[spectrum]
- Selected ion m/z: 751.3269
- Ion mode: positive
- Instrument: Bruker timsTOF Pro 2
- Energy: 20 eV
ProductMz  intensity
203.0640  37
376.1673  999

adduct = [2M+H]+
formula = C19H22FN3O4
fragments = 376.1673 C19H23FN3O4+
